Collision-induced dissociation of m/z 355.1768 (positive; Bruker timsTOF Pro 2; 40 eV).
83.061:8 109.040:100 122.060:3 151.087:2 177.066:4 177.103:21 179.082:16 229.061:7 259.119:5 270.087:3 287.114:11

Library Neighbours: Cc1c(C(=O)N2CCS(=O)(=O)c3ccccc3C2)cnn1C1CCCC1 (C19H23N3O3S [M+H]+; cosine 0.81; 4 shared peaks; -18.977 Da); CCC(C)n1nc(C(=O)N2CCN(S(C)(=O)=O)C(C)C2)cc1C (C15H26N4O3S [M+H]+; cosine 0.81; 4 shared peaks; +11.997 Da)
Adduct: [M+H]+
Neutral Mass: 354.1692
Formula: C19H22N4O3
Groups: amide; lactam; benzene ring; pyrazole
Smiles: Cc1c(C(=O)Nc2ccc3c(c2)N(C)C(=O)CO3)cnn1C1CCCC1
